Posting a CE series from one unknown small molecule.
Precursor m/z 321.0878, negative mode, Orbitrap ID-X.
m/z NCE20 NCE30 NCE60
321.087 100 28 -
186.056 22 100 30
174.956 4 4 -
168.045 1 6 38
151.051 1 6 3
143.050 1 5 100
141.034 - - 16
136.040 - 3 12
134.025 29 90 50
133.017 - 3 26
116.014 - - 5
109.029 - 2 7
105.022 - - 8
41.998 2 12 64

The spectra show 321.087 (C18H13N2O4-) as the strongest signal at low energy, with 143.050 (C10H7O-) taking its place at high energy.
Which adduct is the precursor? [M-H]-. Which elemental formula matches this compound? C18H14N2O4. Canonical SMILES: O=C(NN=Cc1ccc(O)c(O)c1)c1cc2ccccc2cc1O. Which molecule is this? Dynasore.
